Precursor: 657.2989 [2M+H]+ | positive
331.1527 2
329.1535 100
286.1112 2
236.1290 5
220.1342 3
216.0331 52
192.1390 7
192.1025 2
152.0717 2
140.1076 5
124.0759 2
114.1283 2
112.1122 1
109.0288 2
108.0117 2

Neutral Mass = 328.1457
Formula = C15H24N2O4S
Fragments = 216.0331 C8H10NO4S+, 192.1390 C12H18NO+, 140.1076 C8H14NO+
Smiles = N1(C(=O)c2cc(S(=O)(=O)N(C)C)oc2C)CCCC(CC)C1
Instrument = Bruker timsTOF Pro 2
Collision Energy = 60 eV
Ccs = 245.1
